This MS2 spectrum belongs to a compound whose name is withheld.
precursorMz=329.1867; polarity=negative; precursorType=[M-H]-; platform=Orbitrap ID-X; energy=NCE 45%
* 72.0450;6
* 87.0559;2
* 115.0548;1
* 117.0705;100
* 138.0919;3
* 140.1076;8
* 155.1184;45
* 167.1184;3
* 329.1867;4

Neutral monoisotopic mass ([M-H]-): 329.1867 + 1.0073 = 330.1940 Da
For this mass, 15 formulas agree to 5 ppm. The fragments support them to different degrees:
C19H26N2O3 -1.1 ppm, 100%
C13H27N6O2P +2.0 ppm, 100%
C12H26N8OS -3.2 ppm, 100%
C12H23FN8O2 +3.6 ppm, 100%
Tie-break: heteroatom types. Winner C19H26N2O3 (-1.1 ppm, RDBE 8); runner-up C13H27N6O2P needs more element kinds.
Product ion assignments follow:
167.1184 C9H15N2O-, loss of C10H10O2
155.1184 C8H15N2O-, loss of C11H10O2
140.1076 C8H14NO-, loss of C11H11NO2
138.0919 C8H12NO-, loss of C11H13NO2
117.0705 C9H9-, loss of C10H16N2O3
72.0450 C3H6NO-, loss of C16H19NO2
Each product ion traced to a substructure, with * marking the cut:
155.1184 *N(*)C(C)C(=O)NC1CCCC1
140.1076 *C(C)C(=O)NC1CCCC1
138.0919 *C(C)C(=O)NC1CCCC1
72.0450 *NC(=O)C(*)C
Hence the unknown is CC(C(=O)NC1CCCC1)N1CC(C(=O)O)C(c2ccccc2)C1, corresponding to C19H26N2O3.
